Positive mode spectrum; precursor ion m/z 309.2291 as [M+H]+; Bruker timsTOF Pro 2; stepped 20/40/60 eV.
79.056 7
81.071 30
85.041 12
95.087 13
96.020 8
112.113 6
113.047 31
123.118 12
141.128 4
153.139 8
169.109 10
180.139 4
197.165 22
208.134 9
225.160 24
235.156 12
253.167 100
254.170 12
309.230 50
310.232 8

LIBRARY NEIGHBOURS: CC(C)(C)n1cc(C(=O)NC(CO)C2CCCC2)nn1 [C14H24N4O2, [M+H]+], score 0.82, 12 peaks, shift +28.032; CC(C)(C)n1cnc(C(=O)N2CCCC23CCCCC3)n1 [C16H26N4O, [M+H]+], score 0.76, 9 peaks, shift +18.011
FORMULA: C16H28N4O2
GROUPS: amide, alcohol
SMILES: CC(C)(C)n1cc(C(=O)NC(CCO)C2CCCCC2)nn1
